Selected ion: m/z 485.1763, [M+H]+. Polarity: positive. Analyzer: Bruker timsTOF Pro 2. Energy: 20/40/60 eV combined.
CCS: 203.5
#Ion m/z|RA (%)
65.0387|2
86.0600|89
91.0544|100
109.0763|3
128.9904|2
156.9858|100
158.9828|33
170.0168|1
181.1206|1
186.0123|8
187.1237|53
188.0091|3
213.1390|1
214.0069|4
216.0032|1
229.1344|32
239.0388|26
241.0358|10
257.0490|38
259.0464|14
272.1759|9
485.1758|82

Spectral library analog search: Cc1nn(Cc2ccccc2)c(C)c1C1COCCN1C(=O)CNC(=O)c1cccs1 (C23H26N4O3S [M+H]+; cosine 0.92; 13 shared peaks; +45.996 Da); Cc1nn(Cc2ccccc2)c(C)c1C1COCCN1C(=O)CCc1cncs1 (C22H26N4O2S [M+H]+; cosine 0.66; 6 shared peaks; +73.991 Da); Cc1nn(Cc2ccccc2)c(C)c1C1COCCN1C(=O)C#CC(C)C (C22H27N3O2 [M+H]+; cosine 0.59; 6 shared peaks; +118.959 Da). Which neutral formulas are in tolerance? C25H26ClFN4O3 (+2.6 ppm), C20H35Cl2FN4S2 (+5.4 ppm), C23H30FO8P (+5.8 ppm), C16H32ClF3N4O5S (-9.0 ppm); 355 CHNOPSFCl formulas within 10 ppm. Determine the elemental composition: C25H26ClFN4O3. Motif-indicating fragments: 91.0544 = benzyl/tropylium. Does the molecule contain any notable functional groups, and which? amide, benzene ring, morpholine, pyrazole, aryl fluoride, aryl chloride. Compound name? N-{2-[3-(1-benzyl-3,5-dimethyl-1H-pyrazol-4-yl)morpholin-4-yl]-2-oxoethyl}-2-chloro-6-fluorobenzamide. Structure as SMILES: Cc1nn(Cc2ccccc2)c(C)c1C1COCCN1C(=O)CNC(=O)c1c(F)cccc1Cl.
